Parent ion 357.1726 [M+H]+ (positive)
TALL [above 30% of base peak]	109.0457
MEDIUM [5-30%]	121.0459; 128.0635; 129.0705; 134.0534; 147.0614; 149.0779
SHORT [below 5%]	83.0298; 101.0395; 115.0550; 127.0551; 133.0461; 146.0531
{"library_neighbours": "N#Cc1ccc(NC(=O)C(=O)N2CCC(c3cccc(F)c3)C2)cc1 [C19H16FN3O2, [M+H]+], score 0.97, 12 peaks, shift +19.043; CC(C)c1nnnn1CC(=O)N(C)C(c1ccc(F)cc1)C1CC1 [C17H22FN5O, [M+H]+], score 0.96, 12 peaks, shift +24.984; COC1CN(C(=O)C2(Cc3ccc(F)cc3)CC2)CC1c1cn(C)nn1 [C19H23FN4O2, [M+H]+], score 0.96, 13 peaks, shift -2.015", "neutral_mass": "356.1649", "formula": "C19H21FN4O2", "fragments": "149.0779 C10H10F+, 147.0614 C10H8F+, 134.0534 C9H7F+, 133.0461 C9H6F+, 121.0459 C8H6F+, 109.0457 C7H6F+", "rdbe": "11", "groups": "amide; benzene ring; pyrrolidine; pyrimidine; aryl fluoride", "smiles": "n1c(O)cc(C2CCN(C(=O)C3(Cc4ccccc4F)CC3)C2)nc1N", "instrument": "Bruker timsTOF Pro 2", "collision_energy": "60 eV", "ccs": "174.2"}
